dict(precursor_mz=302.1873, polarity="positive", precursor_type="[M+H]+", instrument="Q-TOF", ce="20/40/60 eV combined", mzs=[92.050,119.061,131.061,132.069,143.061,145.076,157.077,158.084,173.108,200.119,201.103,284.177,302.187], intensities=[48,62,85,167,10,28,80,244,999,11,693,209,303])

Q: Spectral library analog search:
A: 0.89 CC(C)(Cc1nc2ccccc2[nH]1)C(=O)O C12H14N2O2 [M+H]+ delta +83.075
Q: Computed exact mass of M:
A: 301.1790
Q: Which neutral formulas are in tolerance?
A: C12H26F3N3S (+0.2 ppm), C17H23N3O2 (+3.3 ppm), C11H25F2N3O4 (-4.3 ppm), C12H24ClN7 (+6.1 ppm); 16 CHNOPSFCl formulas within 10 ppm
Q: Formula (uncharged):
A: C17H23N3O2
Q: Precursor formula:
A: C17H24N3O2+
Q: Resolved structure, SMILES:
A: CC(C)(Cc1nc2ccccc2[nH]1)C(=O)NCC(O)C1CC1
